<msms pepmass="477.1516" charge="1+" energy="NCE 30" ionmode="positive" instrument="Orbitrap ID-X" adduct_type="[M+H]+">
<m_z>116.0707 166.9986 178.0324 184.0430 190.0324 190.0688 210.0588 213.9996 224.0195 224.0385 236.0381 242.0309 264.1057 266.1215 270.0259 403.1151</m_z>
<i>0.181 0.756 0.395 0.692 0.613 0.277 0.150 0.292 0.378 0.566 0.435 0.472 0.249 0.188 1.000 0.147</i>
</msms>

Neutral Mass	476.1440
Formula	C23H28N2O5S2
Precursor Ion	C23H29N2O5S2+
Fragments	270.0259 C11H12NO3S2+; 184.0430 C8H10NO2S+; 166.9986 C8H7S2+
Smiles	CCOC(=O)C(CCc1ccccc1)NC1CSC(c2cccs2)CN(CC(=O)O)C1=O
Name	Temocapril
